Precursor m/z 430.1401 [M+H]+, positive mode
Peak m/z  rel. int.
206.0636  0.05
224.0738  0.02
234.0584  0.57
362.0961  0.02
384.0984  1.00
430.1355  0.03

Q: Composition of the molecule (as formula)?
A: C19H22F3N3O3S
Q: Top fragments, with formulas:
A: 384.0984 C17H17F3N3O2S+; 234.0584 C12H12NO2S+; 206.0636 C11H12NOS+
Q: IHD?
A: 9
Q: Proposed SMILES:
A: CCOC(=O)c1c(NC(=O)Cn2nc(C(F)(F)F)cc2C)sc2c1CCC(C)C2
Q: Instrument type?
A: Orbitrap ID-X
Q: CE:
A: 20% (normalized)
